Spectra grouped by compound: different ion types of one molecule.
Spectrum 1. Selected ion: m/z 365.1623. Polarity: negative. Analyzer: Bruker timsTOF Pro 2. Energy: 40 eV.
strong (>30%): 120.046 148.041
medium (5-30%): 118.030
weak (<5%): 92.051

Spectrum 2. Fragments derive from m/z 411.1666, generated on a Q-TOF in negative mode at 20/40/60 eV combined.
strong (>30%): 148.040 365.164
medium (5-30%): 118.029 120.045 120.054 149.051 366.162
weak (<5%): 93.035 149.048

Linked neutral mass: 366.1696 from 365.1623 as [M-H]-, 366.1684 from 411.1666 as [M+HCOO]-
MolecularFormula:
C20H22N4O3
Determine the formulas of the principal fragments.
from the [M+HCOO]- precursor, 365.164 C20H21N4O3-, 148.040 C8H6NO2-, 120.045 C7H6NO-, 118.029 C7H4NO-, 93.035 C6H5O-
Assigned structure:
O=C(CCN1C(=O)COc2ccccc21)Nc1ccc(N2CCCC2)nc1
Best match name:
3-(3-oxo-3,4-dihydro-2H-1,4-benzoxazin-4-yl)-N-[6-(pyrrolidin-1-yl)pyridin-3-yl]propanamide
